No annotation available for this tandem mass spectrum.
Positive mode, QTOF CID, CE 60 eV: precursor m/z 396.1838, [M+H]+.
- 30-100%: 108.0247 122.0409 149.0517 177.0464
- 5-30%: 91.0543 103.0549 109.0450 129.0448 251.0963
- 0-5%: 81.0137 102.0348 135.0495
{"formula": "C21H22FN5O2", "smiles": "CCc1ccc(C2CN(C(=O)c3ccc(-n4nnnc4C)cc3F)CCO2)cc1", "name": "2-(4-ethylphenyl)-4-[2-fluoro-4-(5-methyl-1H-1,2,3,4-tetrazol-1-yl)benzoyl]morpholine"}
